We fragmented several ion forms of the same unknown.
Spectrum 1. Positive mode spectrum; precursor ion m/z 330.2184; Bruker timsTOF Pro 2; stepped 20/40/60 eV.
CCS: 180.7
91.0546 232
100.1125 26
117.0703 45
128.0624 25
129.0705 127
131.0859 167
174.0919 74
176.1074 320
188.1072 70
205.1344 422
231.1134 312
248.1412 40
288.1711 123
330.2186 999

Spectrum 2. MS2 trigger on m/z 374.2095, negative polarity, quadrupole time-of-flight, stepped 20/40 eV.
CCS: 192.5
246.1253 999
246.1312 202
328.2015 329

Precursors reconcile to 329.2111 from 330.2184 as [M+H]+, 329.2113 from 374.2095 as [M+HCOO]-.
1. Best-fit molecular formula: C19H27N3O2
2. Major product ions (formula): from the [M+HCOO]- precursor, 328.2015 C19H26N3O2-; 246.1253 C13H16N3O2-
3. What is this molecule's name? 3-(hex-5-en-3-yl)-1-{[(2R,3S)-1-methyl-5-oxo-2-phenylpyrrolidin-3-yl]methyl}urea
4. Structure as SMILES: C=CCC(CC)NC(=O)NCC1CC(=O)N(C)C1c1ccccc1
